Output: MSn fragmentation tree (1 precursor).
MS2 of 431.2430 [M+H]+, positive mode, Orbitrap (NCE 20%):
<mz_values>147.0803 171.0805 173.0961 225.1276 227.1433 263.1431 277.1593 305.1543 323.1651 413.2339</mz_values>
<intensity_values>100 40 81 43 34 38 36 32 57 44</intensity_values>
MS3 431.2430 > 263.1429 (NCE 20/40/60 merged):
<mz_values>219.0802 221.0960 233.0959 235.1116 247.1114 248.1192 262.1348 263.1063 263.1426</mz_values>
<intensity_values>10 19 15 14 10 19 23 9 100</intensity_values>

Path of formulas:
C25H35O6+ -(C6H16O5)-> C19H19O+
FORMULA	C25H34O6
CLASS	Hydroxysteroids
SMILES	CCCC1OC2CC3C4CCC5=CC(=O)C=CC5(C)C4C(O)CC3(C)C2(C(=O)CO)O1
NAME	budesonide
